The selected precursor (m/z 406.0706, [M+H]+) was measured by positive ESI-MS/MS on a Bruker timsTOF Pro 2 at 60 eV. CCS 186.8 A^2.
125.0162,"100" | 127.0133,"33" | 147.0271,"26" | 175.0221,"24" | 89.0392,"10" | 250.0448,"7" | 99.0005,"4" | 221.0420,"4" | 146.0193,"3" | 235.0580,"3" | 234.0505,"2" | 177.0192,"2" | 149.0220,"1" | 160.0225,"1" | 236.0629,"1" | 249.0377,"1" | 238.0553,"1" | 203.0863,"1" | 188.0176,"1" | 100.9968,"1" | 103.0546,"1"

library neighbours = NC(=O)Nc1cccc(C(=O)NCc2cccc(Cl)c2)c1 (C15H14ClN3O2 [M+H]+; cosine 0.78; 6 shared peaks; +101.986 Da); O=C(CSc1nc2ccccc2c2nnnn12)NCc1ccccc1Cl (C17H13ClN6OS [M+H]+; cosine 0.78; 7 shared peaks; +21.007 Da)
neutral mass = 405.0624
formula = C20H20ClNO2S2
smiles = CCN(Cc1cccc(Cl)c1)C(=O)c1sc2ccccc2c1CS(C)=O
